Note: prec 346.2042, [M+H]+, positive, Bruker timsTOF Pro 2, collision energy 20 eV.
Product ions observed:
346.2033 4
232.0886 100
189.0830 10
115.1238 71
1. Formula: C18H24FN5O
2. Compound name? N-[(4-fluorophenyl)(1-methyl-1H-imidazol-2-yl)methyl]-4-methyl-1,4-diazepane-1-carboxamide
3. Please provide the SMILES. CN1CCCN(C(=O)NC(c2ccc(F)cc2)c2nccn2C)CC1
